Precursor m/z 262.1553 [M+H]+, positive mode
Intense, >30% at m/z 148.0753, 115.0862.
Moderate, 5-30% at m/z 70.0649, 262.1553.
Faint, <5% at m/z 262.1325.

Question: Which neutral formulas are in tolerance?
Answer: C14H19N3O2 (+1.1 ppm), C11H20FN3O3 (-3.2 ppm), C9H20ClN7 (+4.4 ppm); 4 CHNOPSFCl formulas within 5 ppm
Question: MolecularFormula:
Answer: C14H19N3O2
Question: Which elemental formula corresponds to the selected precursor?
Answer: C14H20N3O2+
Question: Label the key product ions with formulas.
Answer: 148.0753 C9H10NO+, 115.0862 C5H11N2O+, 70.0649 C4H8N+
Question: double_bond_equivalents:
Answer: 7
Question: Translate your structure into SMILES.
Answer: O=C(NC1CCCc2[nH]c(=O)ccc21)C1CCCN1
Question: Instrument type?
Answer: Orbitrap ID-X
Question: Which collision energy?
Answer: NCE 15%
